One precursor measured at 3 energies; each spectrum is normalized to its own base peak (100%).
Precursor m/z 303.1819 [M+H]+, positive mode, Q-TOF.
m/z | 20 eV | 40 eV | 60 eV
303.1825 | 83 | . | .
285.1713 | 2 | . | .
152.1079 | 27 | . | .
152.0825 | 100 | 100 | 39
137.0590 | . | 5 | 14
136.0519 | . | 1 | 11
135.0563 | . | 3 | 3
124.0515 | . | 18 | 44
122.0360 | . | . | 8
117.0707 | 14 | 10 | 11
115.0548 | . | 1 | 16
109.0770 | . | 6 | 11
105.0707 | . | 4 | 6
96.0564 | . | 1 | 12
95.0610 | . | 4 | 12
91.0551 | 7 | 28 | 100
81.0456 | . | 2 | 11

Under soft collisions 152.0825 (C7H10N3O+) leads; under hard collisions 91.0551 (C7H7+) leads.
Label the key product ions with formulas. 152.1079 C9H14NO+, 152.0825 C7H10N3O+, 136.0519 C6H6N3O+, 124.0515 C5H6N3O+, 117.0707 C9H9+, 115.0548 C9H7+, 109.0770 C6H9N2+, 96.0564 C4H6N3+
Chemical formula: C16H22N4O2
What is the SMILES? CCc1nn(C)cc1NC(=O)NC(CO)Cc1ccccc1
